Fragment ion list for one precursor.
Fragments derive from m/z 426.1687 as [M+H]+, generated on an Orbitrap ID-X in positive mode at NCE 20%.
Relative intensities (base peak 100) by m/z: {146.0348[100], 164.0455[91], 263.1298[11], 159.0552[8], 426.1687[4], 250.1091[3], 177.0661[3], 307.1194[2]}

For [M+H]+ the neutral molecule weighs 426.1687 - 1.0073 = 425.1614.
Of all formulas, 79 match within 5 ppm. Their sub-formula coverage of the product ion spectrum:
C21H24N5O3P -0.6 ppm, 100%
C20H20FN7O3 +0.6 ppm, 100%
C23H19N7O2 +3.3 ppm, 100%
Rather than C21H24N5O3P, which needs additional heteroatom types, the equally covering C23H19N7O2 is selected (+3.3 ppm, RDBE 18).
Here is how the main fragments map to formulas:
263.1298 C16H15N4+, loss of C7H5N3O2
250.1091 C14H12N5+, loss of C9H8N2O2
159.0552 C9H7N2O+, loss of C14H13N5O
146.0348 C7H4N3O+, loss of C16H16N4O
Structural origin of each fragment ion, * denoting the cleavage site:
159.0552 *C(=O)c1nn(C)c2ccccc12
146.0348 *C(=O)c1cnn2cccnc12
Match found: C23H19N7O2 / Cc1cc(NC(=O)c2nn(C)c3ccccc23)ccc1NC(=O)c1cnn2cccnc12
